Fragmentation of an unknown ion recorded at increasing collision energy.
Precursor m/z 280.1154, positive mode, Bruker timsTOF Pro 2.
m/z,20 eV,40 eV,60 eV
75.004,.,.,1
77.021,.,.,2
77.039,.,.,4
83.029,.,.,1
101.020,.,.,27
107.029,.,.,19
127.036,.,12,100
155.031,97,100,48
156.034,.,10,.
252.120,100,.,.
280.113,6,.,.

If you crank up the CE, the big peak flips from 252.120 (C14H16F2NO+) to 127.036 (C7H5F2+).
1. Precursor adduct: [M+H-NH3]+
2. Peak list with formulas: 252.120 C14H16F2NO+; 155.031 C8H5F2O+; 127.036 C7H5F2+; 107.029 C7H4F+
3. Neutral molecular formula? C15H18F2N2O2
4. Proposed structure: Cc1cc(C(=O)N(C)C2(C(N)=O)CCCC2)c(F)cc1F
